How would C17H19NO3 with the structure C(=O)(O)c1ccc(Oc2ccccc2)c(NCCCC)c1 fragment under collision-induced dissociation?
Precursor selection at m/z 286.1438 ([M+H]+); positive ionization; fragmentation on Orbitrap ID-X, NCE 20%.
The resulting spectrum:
286.1439 [1000] [C17H20NO3+]; 230.0811 [469] [C13H12NO3+]; 137.0469 [121] [C7H7NO2+]; 212.0705 [108] [C13H10NO2+]; 186.0911 [83] [C12H12NO+]; 57.0696 [41] [C4H9+];
93.0569 [35] [C6H7N+]; 91.0539 [23]
